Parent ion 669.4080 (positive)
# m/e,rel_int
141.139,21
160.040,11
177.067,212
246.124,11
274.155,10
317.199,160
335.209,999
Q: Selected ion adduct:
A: [2M+H]+
Q: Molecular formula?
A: C17H26N4O3
Q: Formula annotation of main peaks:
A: 335.209 C17H27N4O3+; 317.199 C17H25N4O2+; 177.067 C9H9N2O2+
Q: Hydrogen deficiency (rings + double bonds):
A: 7
Q: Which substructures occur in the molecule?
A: amide; alcohol; tertiary amine; urea; benzene ring; piperazine
Q: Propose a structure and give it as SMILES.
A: CC(C)(O)CN1CCN(C(=O)c2ccc(CNC(N)=O)cc2)CC1
Q: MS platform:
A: Bruker timsTOF Pro 2
Q: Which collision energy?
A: 20/40/60 eV combined
Q: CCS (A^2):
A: 263.3
